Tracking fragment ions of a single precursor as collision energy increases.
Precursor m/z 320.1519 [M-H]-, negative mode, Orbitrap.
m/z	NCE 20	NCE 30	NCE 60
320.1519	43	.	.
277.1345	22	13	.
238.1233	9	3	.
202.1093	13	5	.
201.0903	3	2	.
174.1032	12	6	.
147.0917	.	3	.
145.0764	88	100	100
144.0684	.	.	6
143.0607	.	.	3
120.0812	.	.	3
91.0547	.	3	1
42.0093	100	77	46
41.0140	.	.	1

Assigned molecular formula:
C18H19N5O
Best-matching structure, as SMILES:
Cc1ccc(-n2nnnc2CNC(=O)Cc2ccccc2)cc1C
